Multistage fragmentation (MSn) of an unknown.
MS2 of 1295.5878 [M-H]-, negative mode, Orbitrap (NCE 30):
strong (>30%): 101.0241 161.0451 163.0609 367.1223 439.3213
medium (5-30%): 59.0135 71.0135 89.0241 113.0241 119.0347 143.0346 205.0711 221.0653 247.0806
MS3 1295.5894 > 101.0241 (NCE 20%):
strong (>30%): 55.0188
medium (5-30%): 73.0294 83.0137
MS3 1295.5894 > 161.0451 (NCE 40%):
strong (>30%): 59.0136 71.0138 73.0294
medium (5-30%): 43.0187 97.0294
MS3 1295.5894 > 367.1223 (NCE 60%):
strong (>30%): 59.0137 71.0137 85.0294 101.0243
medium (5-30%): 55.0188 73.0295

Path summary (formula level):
C60H95O30- -(C56H90O27)-> C4H5O3-
C60H95O30- -(C54H86O25)-> C6H9O5-
C60H95O30- -(C46H72O19)-> C14H23O11-
Determine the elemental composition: C60H96O30. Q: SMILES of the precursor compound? O(C1OC(CO)C(O)C(O)C1O)C1C(O)CC2(C)C(CCC3(C)C2CC=C2C4CC(C)(C)CCC4(C(=O)OC4OC(COC5OC(CO)C(OC6OC(C)C(O)C(O)C6O)C(O)C5O)C(O)C(O)C4OC4OC(CO)C(O)C(O)C4O)CCC23C)C1(C)C(=O)O.
